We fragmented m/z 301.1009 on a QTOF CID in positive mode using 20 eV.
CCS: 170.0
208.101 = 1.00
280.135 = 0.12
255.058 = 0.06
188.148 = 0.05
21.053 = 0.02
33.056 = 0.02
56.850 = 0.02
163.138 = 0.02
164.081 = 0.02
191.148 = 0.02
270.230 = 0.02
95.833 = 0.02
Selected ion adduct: [M+H]+. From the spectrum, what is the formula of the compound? C16H16N2O2S. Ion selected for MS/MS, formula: C16H17N2O2S+. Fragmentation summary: 255.058 C14H11N2OS+. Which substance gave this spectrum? 4-({[4-(ethanesulfonyl)phenyl]amino}methyl)benzonitrile. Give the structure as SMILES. CCS(=O)(=O)c1ccc(NCc2ccc(C#N)cc2)cc1.
